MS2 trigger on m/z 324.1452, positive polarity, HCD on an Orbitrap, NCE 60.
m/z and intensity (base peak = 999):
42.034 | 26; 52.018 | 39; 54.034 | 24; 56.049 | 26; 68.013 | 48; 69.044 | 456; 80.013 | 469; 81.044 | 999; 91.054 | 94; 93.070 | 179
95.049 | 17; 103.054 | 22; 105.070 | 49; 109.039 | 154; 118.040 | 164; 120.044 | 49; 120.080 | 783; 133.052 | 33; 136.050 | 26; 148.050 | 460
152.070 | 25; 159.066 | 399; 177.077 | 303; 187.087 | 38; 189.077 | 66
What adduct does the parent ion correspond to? [M+H]+. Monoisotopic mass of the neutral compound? 323.1382. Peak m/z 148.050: C7H6N3O+. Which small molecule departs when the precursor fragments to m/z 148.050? C10H12N2O. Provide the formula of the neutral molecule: C17H17N5O2. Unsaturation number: 12. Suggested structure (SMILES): Cc1cccc(NC(=O)COc2cc(-n3cccn3)nc(C)n2)c1.
